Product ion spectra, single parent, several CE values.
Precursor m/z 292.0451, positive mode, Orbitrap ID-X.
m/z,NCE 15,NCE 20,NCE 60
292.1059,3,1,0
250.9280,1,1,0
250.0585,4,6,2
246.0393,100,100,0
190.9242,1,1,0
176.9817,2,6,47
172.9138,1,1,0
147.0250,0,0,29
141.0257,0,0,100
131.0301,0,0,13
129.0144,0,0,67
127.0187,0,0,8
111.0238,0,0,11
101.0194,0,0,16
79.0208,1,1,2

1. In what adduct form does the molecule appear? [M+H]+
2. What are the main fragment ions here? 246.0393 C10H10F2NO2S+; 176.9817 C6H3F2O2S+
3. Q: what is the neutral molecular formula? C11H11F2NO4S
4. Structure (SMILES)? C1(C(=O)O)CCCN1S(=O)(=O)c1c(F)cccc1F
